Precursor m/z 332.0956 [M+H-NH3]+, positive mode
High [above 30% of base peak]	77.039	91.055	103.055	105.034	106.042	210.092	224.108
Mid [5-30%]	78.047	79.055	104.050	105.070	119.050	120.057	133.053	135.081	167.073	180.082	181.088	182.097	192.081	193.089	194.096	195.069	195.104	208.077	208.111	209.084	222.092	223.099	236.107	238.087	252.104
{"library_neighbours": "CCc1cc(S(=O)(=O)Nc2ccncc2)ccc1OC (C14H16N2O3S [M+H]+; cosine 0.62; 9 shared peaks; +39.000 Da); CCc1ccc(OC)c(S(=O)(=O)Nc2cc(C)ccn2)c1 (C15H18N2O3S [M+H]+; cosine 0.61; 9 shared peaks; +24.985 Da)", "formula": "C17H20N2O4S", "precursor_ion": "C17H18NO4S+", "fragments": "105.034 C7H5O+; 91.055 C7H7+; 77.039 C6H5+", "smiles": "COc1c(C)cc(C)cc1S(=O)(=O)Nc1cccc(C)c1C(N)=O", "instrument": "Bruker timsTOF Pro 2", "collision_energy": "60 eV", "ccs": "172.4"}
